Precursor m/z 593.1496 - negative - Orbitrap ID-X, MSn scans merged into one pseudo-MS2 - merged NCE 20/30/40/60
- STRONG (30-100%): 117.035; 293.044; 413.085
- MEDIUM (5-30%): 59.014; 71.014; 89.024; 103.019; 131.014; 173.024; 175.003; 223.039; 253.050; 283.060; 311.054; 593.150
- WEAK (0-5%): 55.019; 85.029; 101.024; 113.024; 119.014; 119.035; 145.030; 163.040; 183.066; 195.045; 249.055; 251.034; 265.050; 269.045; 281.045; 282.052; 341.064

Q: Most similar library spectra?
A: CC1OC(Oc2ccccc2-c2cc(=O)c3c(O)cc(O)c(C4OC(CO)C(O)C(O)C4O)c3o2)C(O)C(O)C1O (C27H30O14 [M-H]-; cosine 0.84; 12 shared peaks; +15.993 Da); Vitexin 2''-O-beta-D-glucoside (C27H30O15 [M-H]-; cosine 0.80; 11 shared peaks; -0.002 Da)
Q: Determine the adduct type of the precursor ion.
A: [M-H]-
Q: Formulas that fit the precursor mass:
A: C30H28F2N4O3S2 (-0.4 ppm), C25H29ClFN6O6P (+1.7 ppm), C27H30O15 (-2.7 ppm), C28H19F5N8O2 (+3.0 ppm), C27H30Cl2F2N6OS (+3.7 ppm); 449 CHNOPSFCl formulas within 5 ppm
Q: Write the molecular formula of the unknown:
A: C27H30O15
Q: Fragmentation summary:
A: 413.085 C21H17O9-; 311.054 C17H11O6-; 293.044 C17H9O5-; 253.050 C15H9O4-; 223.039 C14H7O3-; 89.024 C3H5O3-; 71.014 C3H3O2-; 59.014 C2H3O2-
